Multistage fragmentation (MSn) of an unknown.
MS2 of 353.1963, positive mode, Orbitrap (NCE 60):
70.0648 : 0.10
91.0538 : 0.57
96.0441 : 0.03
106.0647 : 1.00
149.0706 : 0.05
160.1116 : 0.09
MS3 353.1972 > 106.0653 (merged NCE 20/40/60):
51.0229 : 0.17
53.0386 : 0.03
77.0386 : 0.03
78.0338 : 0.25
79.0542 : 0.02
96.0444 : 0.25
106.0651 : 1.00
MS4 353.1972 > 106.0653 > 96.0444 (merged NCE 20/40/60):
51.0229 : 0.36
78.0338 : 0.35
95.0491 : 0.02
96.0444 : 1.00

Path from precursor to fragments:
C20H25N4O2+ -(C13H17N3O2)-> C7H8N+
1. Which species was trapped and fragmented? [M+H]+
2. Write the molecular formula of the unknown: C20H24N4O2
3. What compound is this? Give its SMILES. CC(NC(=O)NC1CCCN(Cc2ccccc2)C1=O)c1ccccn1
